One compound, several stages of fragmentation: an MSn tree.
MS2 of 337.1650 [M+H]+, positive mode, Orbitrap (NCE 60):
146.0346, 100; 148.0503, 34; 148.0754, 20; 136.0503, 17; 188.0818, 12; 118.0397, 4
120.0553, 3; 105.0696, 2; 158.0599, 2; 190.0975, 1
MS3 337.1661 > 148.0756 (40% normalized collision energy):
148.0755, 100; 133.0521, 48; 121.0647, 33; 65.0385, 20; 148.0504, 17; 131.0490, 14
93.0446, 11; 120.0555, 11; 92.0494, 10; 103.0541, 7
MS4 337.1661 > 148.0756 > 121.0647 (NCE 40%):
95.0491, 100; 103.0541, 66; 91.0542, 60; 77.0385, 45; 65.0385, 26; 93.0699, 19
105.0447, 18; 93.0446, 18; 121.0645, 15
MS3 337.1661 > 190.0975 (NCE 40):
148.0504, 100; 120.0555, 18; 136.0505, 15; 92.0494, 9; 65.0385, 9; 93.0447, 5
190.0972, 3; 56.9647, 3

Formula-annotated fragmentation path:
C19H21N4O2+ -(C10H11N3O)-> C9H10NO+ -(CHN)-> C8H9O+
C19H21N4O2+ -(C9H9NO)-> C10H12N3O+
formula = C19H20N4O2
smiles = CC(C)n1ncc2cc(C(=O)N3CCc4ccc(O)cc4C3)cnc21
